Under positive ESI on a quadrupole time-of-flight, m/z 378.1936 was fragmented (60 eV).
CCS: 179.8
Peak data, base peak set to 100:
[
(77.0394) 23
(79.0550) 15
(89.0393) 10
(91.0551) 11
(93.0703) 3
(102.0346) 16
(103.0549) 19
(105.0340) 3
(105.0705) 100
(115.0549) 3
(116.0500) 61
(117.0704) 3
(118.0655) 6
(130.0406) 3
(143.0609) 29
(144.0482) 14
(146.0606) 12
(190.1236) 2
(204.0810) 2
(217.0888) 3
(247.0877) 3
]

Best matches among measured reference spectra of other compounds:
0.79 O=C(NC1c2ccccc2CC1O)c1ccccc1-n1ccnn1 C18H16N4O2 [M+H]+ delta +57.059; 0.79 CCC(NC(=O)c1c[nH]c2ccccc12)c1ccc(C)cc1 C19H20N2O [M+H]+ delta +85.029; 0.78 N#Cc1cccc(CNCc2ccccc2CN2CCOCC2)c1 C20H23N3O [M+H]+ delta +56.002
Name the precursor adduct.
[M+H]+
Molecular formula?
C21H23N5O2
In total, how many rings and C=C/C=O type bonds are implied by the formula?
13
Which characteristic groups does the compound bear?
amide; tertiary amine; benzene ring; morpholine
SMILES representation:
O=C(NCc1ccccc1CN1CCOCC1)c1ccccc1-n1ccnn1
